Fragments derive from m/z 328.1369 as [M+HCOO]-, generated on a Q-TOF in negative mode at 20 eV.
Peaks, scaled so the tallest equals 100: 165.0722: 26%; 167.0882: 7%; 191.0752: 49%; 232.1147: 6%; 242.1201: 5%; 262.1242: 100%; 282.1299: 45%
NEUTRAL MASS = 283.1384
PRECURSOR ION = C16H20F2NO4-
FRAGMENTS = 282.1299 C15H18F2NO2-, 262.1242 C15H17FNO2-, 232.1147 C14H15FNO-, 191.0752 C11H10FNO-
NEUTRAL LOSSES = CH2O2 (formic acid from the adduct) to 282.1299
FORMULA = C15H19F2NO2
RDBE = 6
GROUPS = amide; benzene ring; aryl fluoride
SMILES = CCCC(NC(=O)C1CCOC1)c1ccc(F)cc1F
